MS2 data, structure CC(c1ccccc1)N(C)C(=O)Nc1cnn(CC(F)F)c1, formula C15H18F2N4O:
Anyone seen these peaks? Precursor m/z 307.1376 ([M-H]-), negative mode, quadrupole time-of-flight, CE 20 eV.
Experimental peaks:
108.021:23
132.019:3
146.053:46
152.026:11
172.033:25
203.075:16
307.137:100
CCS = 177.3
